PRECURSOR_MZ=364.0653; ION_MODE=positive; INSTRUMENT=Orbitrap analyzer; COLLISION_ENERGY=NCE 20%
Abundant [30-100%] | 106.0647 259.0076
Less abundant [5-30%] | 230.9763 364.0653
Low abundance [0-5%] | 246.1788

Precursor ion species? [M+H]+
Q: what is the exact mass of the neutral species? 363.0582
Formula: C16H18BrN3O2
Peak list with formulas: 259.0076 C9H12BrN2O2+; 230.9763 C7H8BrN2O2+; 106.0647 C7H8N+
Molecular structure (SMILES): CCOC(=O)c1nc(N(C)CCc2ccccn2)ccc1Br
Compound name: ethyl 3-bromo-6-{methyl[2-(pyridin-2-yl)ethyl]amino}pyridine-2-carboxylate
